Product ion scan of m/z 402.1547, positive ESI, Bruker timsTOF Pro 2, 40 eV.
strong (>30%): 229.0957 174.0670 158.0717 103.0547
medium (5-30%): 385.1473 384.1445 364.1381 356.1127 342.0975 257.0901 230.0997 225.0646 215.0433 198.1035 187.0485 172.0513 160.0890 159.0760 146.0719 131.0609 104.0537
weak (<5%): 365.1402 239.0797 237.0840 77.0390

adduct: [M+H]+
neutral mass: 401.1463
candidate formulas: C9H23F4N7O4S (+1.5 ppm), C19H23ClF3N3O (-1.9 ppm), C20H18F3N5O (+2.7 ppm), C16H25FN5O2PS (+5.9 ppm); 122 CHNOPSFCl formulas within 10 ppm
formula: C20H18F3N5O
groups: amide; aniline nitrogen; benzene ring; pyrrolidine; trifluoromethyl
smiles: O=C(Nc1cc(C(F)(F)F)ccc1N1CCCC1)c1ncn(-c2ccccc2)n1
name: 1-phenyl-N-[2-(pyrrolidin-1-yl)-5-(trifluoromethyl)phenyl]-1H-1,2,4-triazole-3-carboxamide
